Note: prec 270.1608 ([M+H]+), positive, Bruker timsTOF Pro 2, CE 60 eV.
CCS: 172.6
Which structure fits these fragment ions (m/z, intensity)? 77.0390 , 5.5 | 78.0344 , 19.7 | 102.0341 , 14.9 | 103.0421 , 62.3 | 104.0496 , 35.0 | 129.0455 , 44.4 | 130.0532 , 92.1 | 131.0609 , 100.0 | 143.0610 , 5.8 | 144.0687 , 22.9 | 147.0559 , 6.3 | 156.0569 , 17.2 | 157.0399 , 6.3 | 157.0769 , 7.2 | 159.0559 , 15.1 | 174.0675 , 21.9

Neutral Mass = 269.1528
Precursor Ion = C16H20N3O+
Formula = C16H19N3O
Groups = amide, pyridine
Name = N-(2-cyclopentylethyl)-1,6-naphthyridine-4-carboxamide
Smiles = O=C(NCCC1CCCC1)c1ccnc2ccncc12
